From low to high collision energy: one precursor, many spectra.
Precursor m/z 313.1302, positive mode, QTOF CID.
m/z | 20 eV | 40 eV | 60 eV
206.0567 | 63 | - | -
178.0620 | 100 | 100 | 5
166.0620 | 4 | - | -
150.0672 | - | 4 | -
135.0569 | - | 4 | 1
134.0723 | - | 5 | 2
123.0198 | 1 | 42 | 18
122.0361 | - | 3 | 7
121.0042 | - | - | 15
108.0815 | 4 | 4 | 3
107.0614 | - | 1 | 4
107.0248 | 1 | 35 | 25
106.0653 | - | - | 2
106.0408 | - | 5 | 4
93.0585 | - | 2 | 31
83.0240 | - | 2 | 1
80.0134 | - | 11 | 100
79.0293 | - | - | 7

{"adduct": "[M+H]+", "formula": "C16H16N4O3", "name": "2-(5-cyano-3-ethyl-2,6-dioxo-1,2,3,6-tetrahydropyrimidin-1-yl)-N-methyl-N-phenylacetamide", "smiles": "CCn1cc(C#N)c(=O)n(CC(=O)N(C)c2ccccc2)c1=O"}
